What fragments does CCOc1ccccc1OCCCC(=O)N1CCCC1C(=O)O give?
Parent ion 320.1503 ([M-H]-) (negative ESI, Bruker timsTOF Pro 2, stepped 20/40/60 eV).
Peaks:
m/e          I(rel)       Annotation
108.021      195          C6H4O2-
109.029      314          C6H5O2-
114.056      999          C5H8NO2-
137.061      204          C8H9O2-
182.082      30           C9H12NO3-
320.150      284          C17H22NO5-
Ion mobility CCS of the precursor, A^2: 262.4
